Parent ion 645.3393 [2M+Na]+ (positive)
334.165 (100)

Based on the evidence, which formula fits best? C17H21N5O. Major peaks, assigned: 334.165 C17H21N5NaO+. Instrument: Bruker timsTOF Pro 2. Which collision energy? 40 eV. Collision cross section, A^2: 270.4.
